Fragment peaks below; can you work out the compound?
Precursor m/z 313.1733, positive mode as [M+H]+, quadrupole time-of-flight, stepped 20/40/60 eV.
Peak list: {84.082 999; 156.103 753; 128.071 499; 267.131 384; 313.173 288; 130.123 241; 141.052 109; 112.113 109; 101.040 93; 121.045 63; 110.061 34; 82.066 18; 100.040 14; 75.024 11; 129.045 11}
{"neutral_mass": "312.1649", "precursor_ion": "C16H23F2N2O2+", "formula": "C16H22F2N2O2", "smiles": "CCOC1CCN(C(=O)NCCc2ccc(F)cc2F)CC1"}
